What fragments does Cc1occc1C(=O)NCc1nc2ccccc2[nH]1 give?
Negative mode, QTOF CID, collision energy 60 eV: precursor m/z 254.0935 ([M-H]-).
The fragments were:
**Big peaks, >30%** 117.0451 130.0531
**Mid-size peaks, 5-30%** 142.0396 146.0725
CCS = 182.4
